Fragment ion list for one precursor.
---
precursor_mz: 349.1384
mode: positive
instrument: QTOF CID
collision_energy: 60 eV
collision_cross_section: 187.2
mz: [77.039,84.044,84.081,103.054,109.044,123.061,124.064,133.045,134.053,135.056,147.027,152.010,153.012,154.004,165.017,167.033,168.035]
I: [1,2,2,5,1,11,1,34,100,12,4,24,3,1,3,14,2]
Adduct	[M+H]+
Neutral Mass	348.1308
Precursor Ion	C18H22FN2O2S+
Fragments	152.010 C8H5FS+; 134.053 C9H7F+; 133.045 C9H6F+
Formula	C18H21FN2O2S
Rdbe	9
Groups	amide; lactam; thioether; benzene ring; aryl fluoride
Smiles	O=C(NC1CCSc2c(F)cccc21)C1CC(=O)N(CC2CC2)C1
Name	1-(cyclopropylmethyl)-N-(8-fluoro-3,4-dihydro-2H-1-benzothiopyran-4-yl)-5-oxopyrrolidine-3-carboxamide
